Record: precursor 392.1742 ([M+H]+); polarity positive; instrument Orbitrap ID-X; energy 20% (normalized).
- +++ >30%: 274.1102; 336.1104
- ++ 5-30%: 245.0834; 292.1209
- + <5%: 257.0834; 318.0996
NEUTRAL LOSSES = C4H8 (butene) to 336.1104, C5H8O2 (C5H8O2 (Boc group as isobutene + CO2)) to 292.1209
FORMULA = C20H26ClN3O3
SMILES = c1c(Cl)ncc2ccc(C(C)(O)C3CCN(C(=O)OC(C)(C)C)CC3)nc12
